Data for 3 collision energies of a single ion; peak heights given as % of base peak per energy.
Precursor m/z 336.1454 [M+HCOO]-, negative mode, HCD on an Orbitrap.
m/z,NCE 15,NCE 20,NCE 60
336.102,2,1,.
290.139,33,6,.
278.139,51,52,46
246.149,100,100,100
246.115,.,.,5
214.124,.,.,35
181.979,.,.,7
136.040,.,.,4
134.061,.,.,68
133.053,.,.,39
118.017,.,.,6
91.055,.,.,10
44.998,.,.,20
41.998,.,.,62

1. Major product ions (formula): 290.139 C16H20NO4-; 278.139 C15H20NO4-; 246.149 C15H20NO2-; 214.124 C14H16NO-; 134.061 C8H8NO-; 133.053 C8H7NO-; 44.998 CHO2-; 41.998 CNO-
2. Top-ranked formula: C16H21NO4
3. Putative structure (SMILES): COC1CCCCC1NC(=O)c1cccc(CC(=O)O)c1
